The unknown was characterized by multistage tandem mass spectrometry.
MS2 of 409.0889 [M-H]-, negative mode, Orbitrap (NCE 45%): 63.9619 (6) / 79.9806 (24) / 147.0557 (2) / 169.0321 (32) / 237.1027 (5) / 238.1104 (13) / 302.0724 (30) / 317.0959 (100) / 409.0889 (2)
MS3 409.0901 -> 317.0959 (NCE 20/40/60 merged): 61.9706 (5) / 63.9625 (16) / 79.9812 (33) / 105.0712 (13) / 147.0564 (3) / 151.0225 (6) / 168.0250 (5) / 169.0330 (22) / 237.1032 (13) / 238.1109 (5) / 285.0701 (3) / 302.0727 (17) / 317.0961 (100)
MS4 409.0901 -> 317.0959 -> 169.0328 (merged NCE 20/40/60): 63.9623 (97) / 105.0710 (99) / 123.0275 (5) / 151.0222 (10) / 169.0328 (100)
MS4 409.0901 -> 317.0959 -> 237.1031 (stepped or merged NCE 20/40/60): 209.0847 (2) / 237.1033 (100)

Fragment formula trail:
C18H21N2O5S2- -(C2H4O2S)-> C16H17N2O3S- -(C8H8N2O)-> C8H9O2S-
Formula	C18H22N2O5S2
Smiles	c1c(C)ccc(S(=O)(=O)Nc2cc(N3CCCS3(=O)=O)ccc2OC)c1C
